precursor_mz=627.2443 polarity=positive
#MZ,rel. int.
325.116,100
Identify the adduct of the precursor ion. [2M+Na]+
Which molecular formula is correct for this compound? C16H18N2O4
What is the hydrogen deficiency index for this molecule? 9
Which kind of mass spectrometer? Bruker timsTOF Pro 2
CE: 40 eV
CCS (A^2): 234.8
